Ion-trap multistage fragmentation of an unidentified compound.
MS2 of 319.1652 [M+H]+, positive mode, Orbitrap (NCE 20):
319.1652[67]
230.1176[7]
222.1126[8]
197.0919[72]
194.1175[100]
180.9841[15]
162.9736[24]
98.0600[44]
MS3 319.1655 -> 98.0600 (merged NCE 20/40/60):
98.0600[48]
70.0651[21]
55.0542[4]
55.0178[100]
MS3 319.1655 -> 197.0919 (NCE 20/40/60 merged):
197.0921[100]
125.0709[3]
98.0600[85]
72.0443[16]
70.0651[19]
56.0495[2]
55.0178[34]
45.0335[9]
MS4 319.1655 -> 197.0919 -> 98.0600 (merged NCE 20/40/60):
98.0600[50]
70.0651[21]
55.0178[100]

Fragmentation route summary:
C17H23N2O4+ -(C12H15NO3)-> C5H8NO+
C17H23N2O4+ -(C8H10O)-> C9H13N2O3+ -(C4H5NO2)-> C5H8NO+
1. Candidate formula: C17H22N2O4
2. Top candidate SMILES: COc1cccc(C2CN(C(=O)C3CCCC(=O)N3)CCO2)c1
